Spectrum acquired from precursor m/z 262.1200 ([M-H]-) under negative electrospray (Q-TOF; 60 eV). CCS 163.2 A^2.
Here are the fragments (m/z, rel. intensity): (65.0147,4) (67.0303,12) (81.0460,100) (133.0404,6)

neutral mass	263.1270
precursor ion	C13H16N3O3-
fragments	133.0404 C7H5N2O-, 81.0460 C4H5N2-, 67.0303 C3H3N2-
formula	C13H17N3O3
rdbe	7
groups	carboxylic acid, amide, pyrrolidine, imidazole
smiles	n1(C)cncc1C(=O)N1CC(C(=O)O)C(C2CC2)C1
